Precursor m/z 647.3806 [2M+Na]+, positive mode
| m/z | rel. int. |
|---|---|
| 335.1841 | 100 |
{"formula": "C18H24N4O", "instrument": "Bruker timsTOF Pro 2", "collision_energy": "40 eV", "ccs": "248.2"}
